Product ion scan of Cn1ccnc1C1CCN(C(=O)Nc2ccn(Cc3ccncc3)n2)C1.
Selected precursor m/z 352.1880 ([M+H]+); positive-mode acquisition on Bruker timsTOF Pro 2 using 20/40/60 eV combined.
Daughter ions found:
strong (>30%): 152.119 [C8H14N3+] 92.050 [C6H6N+]
medium (5-30%): 201.078 [C10H9N4O+] 178.098 [C9H12N3O+] 135.092 [C8H11N2+] 123.092 [C7H11N2+] 95.061 [C5H7N2+]
weak (<5%): 352.189 [C18H22N7O+] 133.076 [C8H9N2+] 122.084 [C7H10N2+] 120.068 [C7H8N2+] 83.061 [C4H7N2+]
